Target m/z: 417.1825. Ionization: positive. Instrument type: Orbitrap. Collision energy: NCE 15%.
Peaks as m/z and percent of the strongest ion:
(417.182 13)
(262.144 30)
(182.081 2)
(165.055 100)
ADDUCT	[M+H]+
FORMULA	C22H25FN2O5
SMILES	COc1ccc(C(=O)NC2CCCC(OC(=O)Nc3ccc(F)cc3)C2)c(OC)c1
